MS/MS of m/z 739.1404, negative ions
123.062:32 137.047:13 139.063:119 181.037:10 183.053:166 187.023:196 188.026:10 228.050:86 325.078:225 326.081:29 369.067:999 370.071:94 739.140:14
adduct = [2M-H]-
neutral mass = 370.0747
formula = C14H15FN4O5S
rdbe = 9
groups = carboxylic acid; sulfonamide; benzene ring; aryl fluoride
smiles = Cc1ccc(CS(=O)(=O)N2Cc3n[nH]c(=O)n3CC2C(=O)O)cc1F
instrument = Bruker timsTOF Pro 2
collision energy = 20/40/60 eV combined
ccs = 247.6
